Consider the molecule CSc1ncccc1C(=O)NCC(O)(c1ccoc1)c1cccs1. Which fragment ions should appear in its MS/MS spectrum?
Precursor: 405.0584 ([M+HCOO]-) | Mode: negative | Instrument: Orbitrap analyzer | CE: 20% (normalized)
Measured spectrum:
# +++ (30-100%)
227.045 [C12H7N2O3-],275.048 [C13H11N2O3S-],359.052 [C17H15N2O3S2-]
# + (0-5%)
44.998,61.988
